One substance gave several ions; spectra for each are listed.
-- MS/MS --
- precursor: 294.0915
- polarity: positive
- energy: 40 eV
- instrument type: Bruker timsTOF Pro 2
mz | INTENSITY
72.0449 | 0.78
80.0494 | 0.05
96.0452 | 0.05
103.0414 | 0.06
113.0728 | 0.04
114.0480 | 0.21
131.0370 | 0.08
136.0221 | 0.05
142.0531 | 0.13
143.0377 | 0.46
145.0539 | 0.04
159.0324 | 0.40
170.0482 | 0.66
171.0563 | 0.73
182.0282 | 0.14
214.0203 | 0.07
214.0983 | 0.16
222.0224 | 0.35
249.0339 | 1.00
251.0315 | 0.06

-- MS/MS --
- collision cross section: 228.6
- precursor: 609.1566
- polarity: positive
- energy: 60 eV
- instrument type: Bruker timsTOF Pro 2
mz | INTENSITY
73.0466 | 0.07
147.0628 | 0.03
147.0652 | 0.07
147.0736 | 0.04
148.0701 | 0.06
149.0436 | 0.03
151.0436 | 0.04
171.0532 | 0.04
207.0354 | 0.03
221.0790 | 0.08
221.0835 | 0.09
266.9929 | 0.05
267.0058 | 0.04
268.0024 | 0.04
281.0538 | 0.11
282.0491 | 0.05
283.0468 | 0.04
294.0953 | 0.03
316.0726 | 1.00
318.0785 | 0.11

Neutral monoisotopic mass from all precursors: 293.0842 from 294.0915 as [M+H]+, 293.0837 from 609.1566 as [2M+Na]+.
- Proposed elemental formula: C13H15N3O3S
- Top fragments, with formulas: from the [2M+Na]+ precursor, 316.0726 C13H15N3NaO3S+
- Structural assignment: CN(C)C(=O)c1cnn(-c2ccccc2S(C)(=O)=O)c1
